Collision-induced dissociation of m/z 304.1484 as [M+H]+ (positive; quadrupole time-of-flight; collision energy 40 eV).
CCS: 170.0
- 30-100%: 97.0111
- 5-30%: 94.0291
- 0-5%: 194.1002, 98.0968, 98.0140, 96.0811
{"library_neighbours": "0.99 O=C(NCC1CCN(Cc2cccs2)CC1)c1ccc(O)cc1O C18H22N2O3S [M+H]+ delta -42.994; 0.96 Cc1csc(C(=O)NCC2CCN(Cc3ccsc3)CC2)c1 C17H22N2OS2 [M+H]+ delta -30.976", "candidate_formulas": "C10H20F3N3O4 (+1.8 ppm), C16H21N3OS (+1.9 ppm), C12H21N3O6 (-6.3 ppm); 28 CHNOPSFCl formulas within 10 ppm", "formula": "C16H21N3OS", "smiles": "O=C(NCC1CCN(Cc2cccs2)CC1)c1cc[nH]c1"}
